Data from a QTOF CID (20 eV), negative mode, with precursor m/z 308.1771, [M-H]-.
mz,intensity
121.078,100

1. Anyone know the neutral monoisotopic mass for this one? 309.1841
2. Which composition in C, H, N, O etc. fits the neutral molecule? C19H23N3O
3. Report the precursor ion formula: C19H22N3O-
4. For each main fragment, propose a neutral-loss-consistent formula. 121.078 C7H9N2-
5. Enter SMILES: Cc1ccc(NC(=O)NC(Cc2ccccc2)C2CC2)c(C)n1
6. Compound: 1-(1-cyclopropyl-2-phenylethyl)-3-(2,6-dimethylpyridin-3-yl)urea
